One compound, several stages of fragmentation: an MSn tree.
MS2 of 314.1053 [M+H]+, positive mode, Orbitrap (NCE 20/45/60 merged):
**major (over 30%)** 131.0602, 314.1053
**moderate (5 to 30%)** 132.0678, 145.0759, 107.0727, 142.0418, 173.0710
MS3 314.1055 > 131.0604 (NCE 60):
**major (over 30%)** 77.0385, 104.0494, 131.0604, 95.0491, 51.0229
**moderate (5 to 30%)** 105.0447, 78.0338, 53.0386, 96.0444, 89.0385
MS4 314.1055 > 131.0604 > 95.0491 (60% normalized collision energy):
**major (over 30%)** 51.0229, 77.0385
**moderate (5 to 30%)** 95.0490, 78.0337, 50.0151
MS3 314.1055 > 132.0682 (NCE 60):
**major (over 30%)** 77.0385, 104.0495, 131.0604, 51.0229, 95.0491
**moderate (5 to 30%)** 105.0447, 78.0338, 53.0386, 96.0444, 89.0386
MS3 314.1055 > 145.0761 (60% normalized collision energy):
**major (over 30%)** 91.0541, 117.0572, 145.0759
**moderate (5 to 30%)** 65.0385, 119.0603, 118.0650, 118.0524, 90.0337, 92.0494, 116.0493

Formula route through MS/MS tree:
C17H17ClN3O+ -(C9H10ClNO)-> C8H7N2+
C17H17ClN3O+ -(C9H9ClNO)-> C8H8N2+
C17H17ClN3O+ -(C8H8ClNO)-> C9H9N2+
Formula	C17H16ClN3O
Name	3-(1H-1,3-BENZODIAZOL-5-YL)-N-(3-CHLORO-4-METHYLPHENYL)PROPANAMIDE
Smiles	C(=O)(CCc1ccc2nc[nH]c2c1)Nc1ccc(C)c(Cl)c1
